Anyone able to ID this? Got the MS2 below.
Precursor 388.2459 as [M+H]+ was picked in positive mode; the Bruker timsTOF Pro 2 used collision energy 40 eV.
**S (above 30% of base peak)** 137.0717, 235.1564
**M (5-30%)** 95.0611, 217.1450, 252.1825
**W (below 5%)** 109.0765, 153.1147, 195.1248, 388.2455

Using [M+H]+, the arithmetic 388.2459 - 1.0073 gives 387.2386 Da for M.
Taking C19H29N7O2 from the 39 candidates at 10 ppm (+0.9 ppm error, RDBE 9).
Fragments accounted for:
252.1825 C12H22N5O+, loss of C7H8N2O
235.1564 C12H19N4O+, loss of C7H11N3O
217.1450 C12H17N4+, loss of C7H13N3O2
137.0717 C7H9N2O+, loss of C12H21N5O
95.0611 C5H7N2+, loss of C14H23N5O2
Everything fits c1(CCC(=O)NCC2CC(O)CN2c2cc(N(C)CC)ncn2)nccn1C, a C19H29N7O2 molecule.
